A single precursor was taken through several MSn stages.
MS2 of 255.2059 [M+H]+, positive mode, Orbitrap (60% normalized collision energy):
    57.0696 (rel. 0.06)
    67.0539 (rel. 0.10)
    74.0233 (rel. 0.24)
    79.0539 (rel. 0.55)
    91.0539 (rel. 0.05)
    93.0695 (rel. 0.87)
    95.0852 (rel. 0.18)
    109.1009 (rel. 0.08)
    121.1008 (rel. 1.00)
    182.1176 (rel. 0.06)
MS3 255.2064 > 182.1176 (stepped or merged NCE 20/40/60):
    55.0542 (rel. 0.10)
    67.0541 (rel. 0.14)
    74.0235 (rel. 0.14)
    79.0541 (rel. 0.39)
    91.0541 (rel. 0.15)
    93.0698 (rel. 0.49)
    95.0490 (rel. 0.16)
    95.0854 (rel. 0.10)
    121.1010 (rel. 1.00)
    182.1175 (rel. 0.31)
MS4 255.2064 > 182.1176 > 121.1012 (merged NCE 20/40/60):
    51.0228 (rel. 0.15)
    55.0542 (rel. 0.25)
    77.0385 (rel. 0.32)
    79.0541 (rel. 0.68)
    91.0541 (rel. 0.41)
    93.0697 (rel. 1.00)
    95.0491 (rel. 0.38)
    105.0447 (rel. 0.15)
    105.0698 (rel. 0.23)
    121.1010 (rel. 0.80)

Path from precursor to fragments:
C14H27N2O2+ -(C4H11N)-> C10H16NO2+ -(CH3NO2)-> C9H13+
1. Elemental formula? C14H26N2O2
2. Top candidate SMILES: CC(C)(C)OC(=O)NCC12CCC(N)(CC1)CC2
